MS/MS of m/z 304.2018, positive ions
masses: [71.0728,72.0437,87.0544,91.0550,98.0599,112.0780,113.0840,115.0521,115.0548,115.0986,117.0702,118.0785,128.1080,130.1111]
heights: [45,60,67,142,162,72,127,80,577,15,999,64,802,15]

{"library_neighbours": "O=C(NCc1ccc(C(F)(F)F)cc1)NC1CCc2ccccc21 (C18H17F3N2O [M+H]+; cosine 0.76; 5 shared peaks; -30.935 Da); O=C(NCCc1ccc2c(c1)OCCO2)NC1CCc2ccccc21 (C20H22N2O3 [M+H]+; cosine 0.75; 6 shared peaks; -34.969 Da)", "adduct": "[M+H]+", "neutral_mass": "303.1947", "candidate_formulas": "C17H25N3O2 (-0.5 ppm), C14H26FN3O3 (-4.3 ppm), C13H21N9 (+8.4 ppm); 10 CHNOPSFCl formulas within 10 ppm", "formula": "C17H25N3O2", "fragments": "128.1080 C7H14NO+; 117.0702 C9H9+; 115.0548 C9H7+; 115.0521 C4H7N2O2+; 113.0840 C6H11NO+; 112.0780 C6H10NO+; 98.0599 C5H8NO+; 91.0550 C7H7+", "groups": "amide; urea; benzene ring", "smiles": "CC(C)(C)C(=O)NCCNC(=O)NC1Cc2ccccc2C1", "instrument": "Bruker timsTOF Pro 2", "collision_energy": "60 eV", "ccs": "182.2"}
